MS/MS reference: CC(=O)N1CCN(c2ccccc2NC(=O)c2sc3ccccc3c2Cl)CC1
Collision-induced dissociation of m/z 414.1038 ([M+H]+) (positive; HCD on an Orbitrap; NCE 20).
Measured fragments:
414.1035 100
194.9664 25
372.0911 4
86.0594 3
